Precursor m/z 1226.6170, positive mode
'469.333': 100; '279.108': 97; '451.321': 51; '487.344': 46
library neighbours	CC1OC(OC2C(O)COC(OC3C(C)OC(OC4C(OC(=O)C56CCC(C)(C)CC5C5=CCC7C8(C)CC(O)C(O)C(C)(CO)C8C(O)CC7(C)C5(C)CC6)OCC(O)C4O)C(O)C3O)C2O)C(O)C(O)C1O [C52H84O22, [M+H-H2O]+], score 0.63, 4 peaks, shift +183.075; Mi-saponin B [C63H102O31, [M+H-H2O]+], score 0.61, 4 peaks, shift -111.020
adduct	[M+NH4]+
neutral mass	1208.5826
formula	C57H92O27
rdbe	12
class	Prenol lipids / Terpene glycosides
smiles	CC1OC(OC2C(OC(=O)C34CCC(C)(C)CC3C3=CCC5C6(C)CC(O)C(OC7OC(CO)C(O)C(O)C7O)C(C)(CO)C6C(O)CC5(C)C3(C)CC4)OCC(O)C2O)C(O)C(O)C1OC1OCC(O)C(OC2OCC(O)(CO)C2O)C1O
name	Butyroside A
instrument	Orbitrap ID-X
collision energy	NCE 15
